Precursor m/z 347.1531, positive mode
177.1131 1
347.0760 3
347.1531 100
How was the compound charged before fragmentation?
[M+H]+
Formulas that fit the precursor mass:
C17H22N4O2S (-1.5 ppm), C19H23ClN2O2 (+2.9 ppm), C10H19FN10OS (+2.9 ppm), C10H22N10S2 (-3.5 ppm); 34 CHNOPSFCl formulas within 5 ppm
Formula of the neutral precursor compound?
C17H22N4O2S
DBE:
9
Proposed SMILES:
CCc1ccc(S(=O)(=O)NCc2nccc(N3CCCC3)n2)cc1
MS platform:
Orbitrap ID-X
Energy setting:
NCE 20%
